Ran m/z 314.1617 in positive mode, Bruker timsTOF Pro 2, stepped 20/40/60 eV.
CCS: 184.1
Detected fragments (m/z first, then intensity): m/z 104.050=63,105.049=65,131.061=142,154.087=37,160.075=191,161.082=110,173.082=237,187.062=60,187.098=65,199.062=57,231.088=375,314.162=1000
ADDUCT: [M+H]+
NEUTRAL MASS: 313.1539
PRECURSOR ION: C16H20N5O2+
FRAGMENTS: 231.088 C11H11N4O2+, 187.098 C10H11N4+, 187.062 C9H7N4O+, 173.082 C9H9N4+, 161.082 C8H9N4+
FORMULA: C16H19N5O2
RDBE: 10
GROUPS: amide; alcohol; nitrile; pyridine; pyrazole
SMILES: CCC(C)(C#N)C(=O)Nc1cc(-c2cccnc2)nn1CCO
